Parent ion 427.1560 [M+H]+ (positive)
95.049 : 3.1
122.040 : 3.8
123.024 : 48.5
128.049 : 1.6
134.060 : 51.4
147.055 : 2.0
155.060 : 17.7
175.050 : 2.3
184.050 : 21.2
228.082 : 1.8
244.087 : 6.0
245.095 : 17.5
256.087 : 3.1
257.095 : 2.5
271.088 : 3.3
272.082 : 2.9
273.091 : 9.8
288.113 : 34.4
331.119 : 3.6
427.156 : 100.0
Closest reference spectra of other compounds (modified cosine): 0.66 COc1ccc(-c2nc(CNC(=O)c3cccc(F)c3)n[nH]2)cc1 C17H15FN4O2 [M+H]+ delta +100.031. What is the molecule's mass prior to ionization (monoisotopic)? 426.1492. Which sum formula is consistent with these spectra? C25H19FN4O2. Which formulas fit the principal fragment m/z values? 288.113 C18H14N3O+; 134.060 C8H8NO+; 123.024 C7H4FO+. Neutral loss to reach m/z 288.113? C7H6FNO. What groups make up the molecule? amide; methoxy; benzene ring; aryl fluoride. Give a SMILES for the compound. COc1ccc(C2=NN(C(=O)c3ccccc3F)C(c3ccc4nccnc4c3)C2)cc1. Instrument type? Orbitrap ID-X. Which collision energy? NCE 20/45/60 merged.
